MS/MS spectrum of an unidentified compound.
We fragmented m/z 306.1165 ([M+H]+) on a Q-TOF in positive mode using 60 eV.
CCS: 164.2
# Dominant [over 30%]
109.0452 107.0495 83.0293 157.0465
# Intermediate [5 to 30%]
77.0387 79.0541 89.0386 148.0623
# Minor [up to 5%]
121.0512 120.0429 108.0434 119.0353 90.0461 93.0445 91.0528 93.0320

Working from [M+H]+: M = 306.1165 - 1.0073 = 305.1092 Da.
10 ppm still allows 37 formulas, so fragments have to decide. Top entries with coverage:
C14H13F2N5O +1.3 ppm, 100%
C11H14F3N5O2 -2.4 ppm, 100%
C17H12FN5 +5.1 ppm, 100%
No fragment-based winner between C14H13F2N5O and C17H12FN5; C14H13F2N5O is assigned (+1.3 ppm, RDBE 10).
Annotated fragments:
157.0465 C8H7F2O+, loss of C6H7N5
109.0452 C7H6F+, loss of C7H8FN5O
107.0495 C7H7O+, loss of C7H7F2N5
79.0541 C6H7+, loss of C8H7F2N5O
77.0387 C6H5+, loss of C8H9F2N5O; phenyl
Assign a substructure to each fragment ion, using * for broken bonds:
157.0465 *Cc1cccc(OC(F)F)c1
107.0495 *Cc1cccc(O*)c1
79.0541 *c1cccc(*)c1
77.0387 *c1cccc(*)c1
So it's c1cc(CN(C)c2ncnc3[nH]ncc23)cc(OC(F)F)c1, which fits C14H13F2N5O.
